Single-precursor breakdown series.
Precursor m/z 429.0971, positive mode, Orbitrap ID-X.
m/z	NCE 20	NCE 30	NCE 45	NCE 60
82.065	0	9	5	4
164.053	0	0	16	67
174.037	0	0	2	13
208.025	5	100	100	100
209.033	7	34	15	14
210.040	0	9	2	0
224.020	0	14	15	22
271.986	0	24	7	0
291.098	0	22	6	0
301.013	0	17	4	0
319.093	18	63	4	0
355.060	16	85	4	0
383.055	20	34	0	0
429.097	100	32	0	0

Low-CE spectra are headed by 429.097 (C18H25N2O4S3+); high-CE spectra are headed by 208.025 (C10H10NS2+).
How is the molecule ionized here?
[M+H]+
Which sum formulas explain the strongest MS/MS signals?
383.055 C16H19N2O3S3+, 355.060 C15H19N2O2S3+, 301.013 C11H13N2O2S3+, 271.986 C10H10NO2S3+, 224.020 C10H10NOS2+, 209.033 C10H11NS2+, 208.025 C10H10NS2+
Give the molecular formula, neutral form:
C18H24N2O4S3
Suggested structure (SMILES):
CCOC(=O)C1CCCN(S(=O)(=O)c2cc(-c3nc(C)c(C)s3)sc2C)C1
Common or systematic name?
ETHYL 1-{[5-(4,5-DIMETHYL-1,3-THIAZOL-2-YL)-2-METHYLTHIOPHEN-3-YL]SULFONYL}PIPERIDINE-3-CARBOXYLATE
